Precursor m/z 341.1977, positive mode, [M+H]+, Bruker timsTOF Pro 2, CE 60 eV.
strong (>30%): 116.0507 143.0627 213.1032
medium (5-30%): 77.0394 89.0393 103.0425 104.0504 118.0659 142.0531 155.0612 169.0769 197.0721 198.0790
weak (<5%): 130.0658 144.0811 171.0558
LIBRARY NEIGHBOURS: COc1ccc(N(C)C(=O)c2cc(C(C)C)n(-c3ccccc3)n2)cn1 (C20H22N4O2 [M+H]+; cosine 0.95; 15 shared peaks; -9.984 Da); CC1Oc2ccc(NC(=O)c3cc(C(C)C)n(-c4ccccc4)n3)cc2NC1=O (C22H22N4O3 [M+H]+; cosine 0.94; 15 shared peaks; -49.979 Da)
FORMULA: C19H24N4O2
FRAGMENTS: 213.1032 C13H13N2O+, 169.0769 C11H9N2+, 155.0612 C10H7N2+, 143.0627 C9H7N2+, 77.0394 C6H5+
RDBE: 10
GROUPS: amide; benzene ring; pyrrolidine; pyrazole
SMILES: CC(C)c1cc(C(=O)N2CC(C)C(C(N)=O)C2)nn1-c1ccccc1
